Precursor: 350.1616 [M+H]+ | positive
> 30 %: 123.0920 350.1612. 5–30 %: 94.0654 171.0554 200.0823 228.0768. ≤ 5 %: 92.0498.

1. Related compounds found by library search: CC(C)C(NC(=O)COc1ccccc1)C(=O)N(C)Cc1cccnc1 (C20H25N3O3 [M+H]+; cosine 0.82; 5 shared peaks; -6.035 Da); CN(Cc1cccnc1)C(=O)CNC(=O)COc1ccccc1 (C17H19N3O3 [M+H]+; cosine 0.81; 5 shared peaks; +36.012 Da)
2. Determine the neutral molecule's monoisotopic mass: 349.1539
3. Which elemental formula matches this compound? C19H19N5O2
4. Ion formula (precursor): C19H20N5O2+
5. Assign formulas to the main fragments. 228.0768 C12H10N3O2+; 200.0823 C11H10N3O+; 171.0554 C10H7N2O+; 123.0920 C7H11N2+; 94.0654 C6H8N+; 92.0498 C6H6N+
6. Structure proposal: CN(Cc1cccnc1)C(=O)CNC(=O)c1cccc(-n2cccn2)c1
7. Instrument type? Bruker timsTOF Pro 2
8. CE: 20 eV
9. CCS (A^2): 173.3
